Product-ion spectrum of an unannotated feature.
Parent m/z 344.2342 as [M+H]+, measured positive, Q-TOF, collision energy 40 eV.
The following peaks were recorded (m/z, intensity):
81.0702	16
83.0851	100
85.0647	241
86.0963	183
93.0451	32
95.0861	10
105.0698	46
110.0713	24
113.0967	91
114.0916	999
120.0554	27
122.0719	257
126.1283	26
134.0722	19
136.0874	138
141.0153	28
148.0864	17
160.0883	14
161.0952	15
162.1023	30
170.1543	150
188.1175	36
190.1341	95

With [M+H]+ as the ion type, we get M = 344.2342 - 1.0073 = 343.2269.
With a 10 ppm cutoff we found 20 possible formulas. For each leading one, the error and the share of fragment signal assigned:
C17H30FN3O3 -0.6 ppm, 90%
C18H34NO3P -2.1 ppm, 92%
C20H29N3O2 +2.8 ppm, 99%
C17H33N3O2S -7.1 ppm, 89%
C13H26FN9O +7.3 ppm, 98%
Going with C20H29N3O2 here - most fragments fit it, +2.8 ppm off, RDBE 8.
Given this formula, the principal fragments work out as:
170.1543 C10H20NO+, loss of C10H10N2O
136.0874 C7H10N3+, loss of C13H20O2
122.0719 C6H8N3+, loss of C14H22O2
114.0916 C6H12NO+, loss of C14H18N2O
86.0963 C5H12N+, loss of C15H18N2O2
85.0647 C5H9O+, loss of C15H21N3O
83.0851 C6H11+, loss of C14H19N3O2
Compound: N-ethyl-2,2-dimethyl-N-({3-[(2-methylphenyl)methyl]-1,2,4-oxadiazol-5-yl}methyl)oxan-4-amine. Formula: C20H29N3O2. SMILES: CCN(Cc1nc(Cc2ccccc2C)no1)C1CCOC(C)(C)C1.
